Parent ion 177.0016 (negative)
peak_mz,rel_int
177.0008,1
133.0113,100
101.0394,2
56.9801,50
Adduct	[M-H]-
Candidate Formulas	C9H6O2S (+0.1 ppm), C4H7ClN4S (+5.0 ppm)
Formula	C9H6O2S
Precursor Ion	C9H5O2S-
Fragments	133.0113 C8H5S-
Groups	carboxylic acid; benzene ring; thiophene
Smiles	O=C(O)c1cc2ccccc2s1
Instrument	Orbitrap ID-X, MSn scans merged into one pseudo-MS2
Collision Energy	stepped or merged NCE 15/20/40/60
